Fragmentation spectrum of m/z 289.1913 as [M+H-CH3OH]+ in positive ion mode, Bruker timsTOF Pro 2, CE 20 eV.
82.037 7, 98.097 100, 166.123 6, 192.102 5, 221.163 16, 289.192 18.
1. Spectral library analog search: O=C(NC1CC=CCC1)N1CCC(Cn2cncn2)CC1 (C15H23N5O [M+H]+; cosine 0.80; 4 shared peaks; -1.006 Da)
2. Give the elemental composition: C18H28N2O3
3. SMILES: COC1CCC(NC(=O)N2CCCCCC2c2ccco2)CC1
